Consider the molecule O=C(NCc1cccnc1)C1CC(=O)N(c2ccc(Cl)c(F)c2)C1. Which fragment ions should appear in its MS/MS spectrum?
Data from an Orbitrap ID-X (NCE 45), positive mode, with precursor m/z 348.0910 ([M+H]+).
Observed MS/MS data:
- dominant (> 30 %): 158.0167 / 163.0866 / 92.0493
- intermediate (5–30 %): 191.0816 / 109.0759
- minor (≤ 5 %): 93.0572 / 174.0552 / 212.0277
